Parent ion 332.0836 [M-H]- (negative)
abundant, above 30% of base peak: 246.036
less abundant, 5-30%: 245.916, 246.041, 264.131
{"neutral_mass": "333.0914", "formula": "C13H20ClN3O3S", "groups": "amide; primary amine; sulfonamide; benzene ring; aryl chloride", "smiles": "CC(C)N(C)S(=O)(=O)c1ccc(Cl)c(C(=O)NCCN)c1", "name": "N-(2-aminoethyl)-2-chloro-5-[methyl(propan-2-yl)sulfamoyl]benzamide", "instrument": "Bruker timsTOF Pro 2", "collision_energy": "20 eV", "ccs": "176.4"}
